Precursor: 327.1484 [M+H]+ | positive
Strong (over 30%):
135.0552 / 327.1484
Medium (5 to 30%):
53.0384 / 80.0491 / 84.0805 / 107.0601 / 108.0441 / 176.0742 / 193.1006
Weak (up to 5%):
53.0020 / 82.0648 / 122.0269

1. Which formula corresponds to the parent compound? C14H22N4O3S
2. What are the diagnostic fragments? 84.0805 = tetrahydropyridinium (piperidine type)
3. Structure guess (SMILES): CCc1ncncc1C(=O)NC1CCN(S(=O)(=O)CC)CC1
4. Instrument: Orbitrap ID-X
5. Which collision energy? merged NCE 20/30/60
